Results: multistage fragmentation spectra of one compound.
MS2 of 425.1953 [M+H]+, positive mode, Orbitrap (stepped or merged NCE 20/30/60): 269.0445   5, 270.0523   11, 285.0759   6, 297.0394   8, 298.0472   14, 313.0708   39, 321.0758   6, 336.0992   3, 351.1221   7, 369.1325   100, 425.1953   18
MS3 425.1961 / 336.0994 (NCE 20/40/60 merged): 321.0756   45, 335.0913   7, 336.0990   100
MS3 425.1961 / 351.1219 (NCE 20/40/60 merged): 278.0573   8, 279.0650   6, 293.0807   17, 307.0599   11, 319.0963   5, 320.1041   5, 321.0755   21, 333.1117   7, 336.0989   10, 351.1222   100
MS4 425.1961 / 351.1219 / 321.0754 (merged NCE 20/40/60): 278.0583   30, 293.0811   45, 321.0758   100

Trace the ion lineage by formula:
C25H29O6+, minus C5H13O gives C20H16O5+
C25H29O6+, minus C4H10O gives C21H19O5+, minus C2H6 gives C19H13O5+
Question: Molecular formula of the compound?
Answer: C25H28O6
Question: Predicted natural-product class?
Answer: Shikimates and Phenylpropanoids > Xanthones > Plant xanthones
Question: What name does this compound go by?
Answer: Cowaxanthone B
Question: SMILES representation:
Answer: c12c(CC=C(C)C)c(OC)c(OC)cc1oc1cc(O)c(CC=C(C)C)c(O)c1c2=O
Question: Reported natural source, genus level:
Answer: Garcinia
